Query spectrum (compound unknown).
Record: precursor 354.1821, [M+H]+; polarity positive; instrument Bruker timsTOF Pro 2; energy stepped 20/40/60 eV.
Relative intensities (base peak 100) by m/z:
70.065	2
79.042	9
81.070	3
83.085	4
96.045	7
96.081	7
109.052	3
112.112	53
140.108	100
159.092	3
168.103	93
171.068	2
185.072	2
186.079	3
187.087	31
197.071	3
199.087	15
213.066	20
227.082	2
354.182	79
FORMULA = C20H23N3O3
SMILES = O=C(CN1CCCCCCC1=O)Nc1ccc(Oc2ccncc2)cc1
